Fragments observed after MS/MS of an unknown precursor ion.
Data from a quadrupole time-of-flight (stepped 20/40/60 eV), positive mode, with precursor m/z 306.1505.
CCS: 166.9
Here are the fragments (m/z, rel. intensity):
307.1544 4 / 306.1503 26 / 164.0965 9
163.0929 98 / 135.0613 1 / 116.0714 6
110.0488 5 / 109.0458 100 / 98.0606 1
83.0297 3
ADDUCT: [M+H]+
FORMULA: C17H20FNO3
SMILES: O=C(O)C1CCN(C(=O)C2(c3ccc(F)cc3)CCCC2)C1
NAME: 1-[1-(4-fluorophenyl)cyclopentanecarbonyl]pyrrolidine-3-carboxylic acid
